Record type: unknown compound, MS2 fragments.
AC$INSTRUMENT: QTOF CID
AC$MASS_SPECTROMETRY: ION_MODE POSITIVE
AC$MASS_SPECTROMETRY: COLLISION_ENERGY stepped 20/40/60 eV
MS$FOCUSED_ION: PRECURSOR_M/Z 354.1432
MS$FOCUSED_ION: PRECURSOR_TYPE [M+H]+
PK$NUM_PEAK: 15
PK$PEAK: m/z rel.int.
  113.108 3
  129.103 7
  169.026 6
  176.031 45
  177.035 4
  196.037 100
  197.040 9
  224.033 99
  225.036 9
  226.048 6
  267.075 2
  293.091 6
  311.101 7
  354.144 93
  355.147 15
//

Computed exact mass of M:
353.1351
What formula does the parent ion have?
C17H19F3N3O2+
Which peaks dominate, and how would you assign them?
311.101 C15H14F3N2O2+; 224.033 C11H5F3NO+; 196.037 C10H5F3N+; 176.031 C10H4F2N+; 129.103 C6H13N2O+
What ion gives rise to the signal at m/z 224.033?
C11H5F3NO+
Anyone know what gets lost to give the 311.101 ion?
C2H5N
Which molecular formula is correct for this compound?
C17H18F3N3O2
RDB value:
9
Present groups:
amide; alcohol; tertiary amine; benzene ring; pyridine; piperazine; trifluoromethyl
What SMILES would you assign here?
O=C(c1cnc2ccccc2c1C(F)(F)F)N1CCN(CCO)CC1
